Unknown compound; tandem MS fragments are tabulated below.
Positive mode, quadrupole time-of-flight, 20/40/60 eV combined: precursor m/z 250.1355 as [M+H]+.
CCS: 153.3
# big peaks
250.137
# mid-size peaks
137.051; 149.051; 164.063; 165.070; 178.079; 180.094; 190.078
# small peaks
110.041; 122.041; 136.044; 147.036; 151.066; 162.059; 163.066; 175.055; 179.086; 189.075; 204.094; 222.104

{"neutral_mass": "249.1277", "precursor_ion": "C13H17FN3O+", "fragments": "190.078 C10H9FN3+, 180.094 C9H11FN3+, 164.063 C8H7FN3+", "formula": "C13H16FN3O", "rdbe": "7", "groups": "aniline nitrogen, benzene ring, imidazole, aryl fluoride", "name": "6-fluoro-N,1-dimethyl-N-(oxolan-3-yl)-1H-1,3-benzodiazol-2-amine", "smiles": "CN(c1nc2ccc(F)cc2n1C)C1CCOC1"}
